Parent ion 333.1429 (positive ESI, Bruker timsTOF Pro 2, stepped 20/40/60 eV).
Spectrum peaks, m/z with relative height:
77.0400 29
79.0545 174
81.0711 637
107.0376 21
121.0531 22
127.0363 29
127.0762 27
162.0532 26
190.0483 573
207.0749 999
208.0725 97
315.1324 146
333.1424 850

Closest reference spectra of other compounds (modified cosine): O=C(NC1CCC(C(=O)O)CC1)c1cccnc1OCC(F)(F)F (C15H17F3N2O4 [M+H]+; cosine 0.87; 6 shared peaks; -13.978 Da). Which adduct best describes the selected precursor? [M+H]+. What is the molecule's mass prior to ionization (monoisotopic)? 332.1348. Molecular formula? C15H19F3N2O3. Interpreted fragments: 315.1324 C15H18F3N2O2+; 207.0749 C8H10F3N2O+; 190.0483 C8H7F3NO+; 81.0711 C6H9+; 79.0545 C6H7+. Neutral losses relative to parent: H2O (water) to 315.1324. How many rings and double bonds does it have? 6. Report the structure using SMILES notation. O=C(NCc1cccc(OCC(F)(F)F)n1)C1CCC(O)CC1. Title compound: 4-hydroxy-N-{[6-(2,2,2-trifluoroethoxy)pyridin-2-yl]methyl}cyclohexane-1-carboxamide.
